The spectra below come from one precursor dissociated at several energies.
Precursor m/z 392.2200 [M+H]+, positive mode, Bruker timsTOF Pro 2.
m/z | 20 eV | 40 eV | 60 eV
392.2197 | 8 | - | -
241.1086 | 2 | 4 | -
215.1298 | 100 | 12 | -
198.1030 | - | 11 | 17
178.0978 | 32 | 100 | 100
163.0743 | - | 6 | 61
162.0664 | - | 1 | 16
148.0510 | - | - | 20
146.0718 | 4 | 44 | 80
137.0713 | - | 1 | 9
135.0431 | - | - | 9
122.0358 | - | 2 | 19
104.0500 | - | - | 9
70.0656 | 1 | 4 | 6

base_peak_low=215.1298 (C12H15N4+); base_peak_high=178.0978 (C9H12N3O+)
MS2 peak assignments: 215.1298 C12H15N4+, 198.1030 C12H12N3+, 178.0978 C9H12N3O+, 162.0664 C8H8N3O+, 148.0510 C7H6N3O+, 146.0718 C8H8N3+, 122.0358 C5H4N3O+
Give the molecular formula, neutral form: C21H25N7O
Canonical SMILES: CC(C)(C)c1ncc(NC(=O)N2CCCC2c2nc(-c3ccccc3)n[nH]2)cn1
